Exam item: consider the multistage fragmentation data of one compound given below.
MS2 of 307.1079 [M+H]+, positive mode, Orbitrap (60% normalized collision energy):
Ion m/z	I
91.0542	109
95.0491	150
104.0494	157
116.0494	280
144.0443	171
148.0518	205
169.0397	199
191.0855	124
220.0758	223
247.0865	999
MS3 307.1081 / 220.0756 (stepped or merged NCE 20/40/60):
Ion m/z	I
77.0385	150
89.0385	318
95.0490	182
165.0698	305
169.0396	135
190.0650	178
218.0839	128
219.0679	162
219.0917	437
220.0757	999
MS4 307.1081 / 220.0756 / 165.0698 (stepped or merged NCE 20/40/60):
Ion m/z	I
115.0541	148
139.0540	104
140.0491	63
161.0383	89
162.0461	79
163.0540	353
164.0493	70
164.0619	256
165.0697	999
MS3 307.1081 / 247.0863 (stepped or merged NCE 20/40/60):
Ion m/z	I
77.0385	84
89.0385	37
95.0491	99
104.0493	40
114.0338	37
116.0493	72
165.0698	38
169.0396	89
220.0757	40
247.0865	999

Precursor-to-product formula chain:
C18H15N2O3+, minus C2H4O2 gives C16H11N2O+
Formula: C18H14N2O3
Smiles: COC(=O)Cn1nc(-c2ccccc2)c2oc3ccccc3c21
